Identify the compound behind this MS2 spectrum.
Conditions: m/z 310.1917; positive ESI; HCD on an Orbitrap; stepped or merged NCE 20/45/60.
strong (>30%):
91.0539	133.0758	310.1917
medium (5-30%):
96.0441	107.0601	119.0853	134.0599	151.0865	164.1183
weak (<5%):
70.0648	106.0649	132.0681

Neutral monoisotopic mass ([M+H]+): 310.1917 - 1.0073 = 309.1844 Da
Within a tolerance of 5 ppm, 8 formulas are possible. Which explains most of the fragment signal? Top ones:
C19H23N3O +1.0 ppm, 100%
C16H24FN3O2 -2.7 ppm, 100%
C17H28NO2P -4.3 ppm, 33%
C18H28ClNO -4.9 ppm, 33%
Rather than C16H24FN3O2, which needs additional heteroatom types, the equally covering C19H23N3O is selected (+1.0 ppm, RDBE 10).
Fragment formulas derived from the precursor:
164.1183 C9H14N3+, loss of C10H10O
151.0865 C8H11N2O+, loss of C11H13N
133.0758 C8H9N2+, loss of C11H15NO
119.0853 C9H11+, loss of C10H13N3O
107.0601 C6H7N2+, loss of C13H17NO
96.0441 C5H6NO+, loss of C14H18N2
91.0539 C7H7+, loss of C12H17N3O; benzyl/tropylium
Substructures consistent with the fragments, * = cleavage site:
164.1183 *N(C)C1CN(c2ccccn2)C1
151.0865 *C(CC)C(=O)N(C)C1CN(*)C1
133.0758 *C1CN(c2ccccn2)C1
119.0853 *C(CC)c1ccccc1
Note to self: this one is CCC(C(=O)N(C)C1CN(c2ccccn2)C1)c1ccccc1, C19H23N3O.
